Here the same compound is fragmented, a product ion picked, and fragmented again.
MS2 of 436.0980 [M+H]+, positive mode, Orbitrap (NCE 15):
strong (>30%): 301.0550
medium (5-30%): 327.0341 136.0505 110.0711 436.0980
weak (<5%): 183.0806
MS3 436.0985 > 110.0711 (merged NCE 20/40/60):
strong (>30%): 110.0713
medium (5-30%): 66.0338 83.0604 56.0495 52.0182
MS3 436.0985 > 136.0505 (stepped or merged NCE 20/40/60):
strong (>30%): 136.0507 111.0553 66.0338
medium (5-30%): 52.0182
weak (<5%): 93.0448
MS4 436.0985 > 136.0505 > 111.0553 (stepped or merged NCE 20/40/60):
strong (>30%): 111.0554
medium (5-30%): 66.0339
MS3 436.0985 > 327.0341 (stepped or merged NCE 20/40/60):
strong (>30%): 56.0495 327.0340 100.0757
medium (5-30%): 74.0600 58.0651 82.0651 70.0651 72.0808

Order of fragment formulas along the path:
C18H23BrN5O3+ -(C13H15BrN2O3)-> C5H8N3+
C18H23BrN5O3+ -(C12H17BrN2O2)-> C6H6N3O+
C18H23BrN5O3+ -(C5H7N3)-> C13H16BrN2O3+
{"formula": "C18H22BrN5O3", "class": "Benzene and substituted derivatives / N-phenylureas", "smiles": "Cc1cnc(NC(=O)Nc2cc(Br)c(C)cc2OCC2CNCCO2)cn1", "name": "Rabusertib"}
